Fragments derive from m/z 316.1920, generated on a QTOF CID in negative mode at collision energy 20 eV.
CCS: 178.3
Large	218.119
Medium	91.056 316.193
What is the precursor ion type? [M-H]-
Candidate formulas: C19H27NO3 (+0.6 ppm), C17H29F2NS (+1.3 ppm), C12H27N7OS (-1.6 ppm), C17H24FN5 (-7.2 ppm); 12 CHNOPSFCl formulas within 10 ppm
Chemical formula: C19H27NO3
2D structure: O=C(CC1(O)CCCCC1)NC1(c2ccccc2)CCOCC1
